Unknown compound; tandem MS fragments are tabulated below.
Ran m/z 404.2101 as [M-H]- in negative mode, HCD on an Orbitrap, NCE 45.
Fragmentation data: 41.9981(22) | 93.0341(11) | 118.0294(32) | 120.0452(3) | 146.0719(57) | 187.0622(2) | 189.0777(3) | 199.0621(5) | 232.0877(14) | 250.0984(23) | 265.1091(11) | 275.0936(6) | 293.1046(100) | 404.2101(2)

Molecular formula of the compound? C23H27N5O2. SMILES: n1c(C)cc(C(=O)NC2CC3(CCN(C)CC3)Oc3ccccc32)c2c(C)[nH]nc12.
